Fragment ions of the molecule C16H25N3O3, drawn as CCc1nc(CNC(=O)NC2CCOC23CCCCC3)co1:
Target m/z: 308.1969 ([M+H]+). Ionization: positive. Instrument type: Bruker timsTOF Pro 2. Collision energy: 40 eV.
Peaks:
156.139 (114), 127.087 (125), 121.102 (127), 110.061 (999), 95.086 (67), 93.070 (160), 82.066 (513), 79.055 (109)
Collision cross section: 173.3
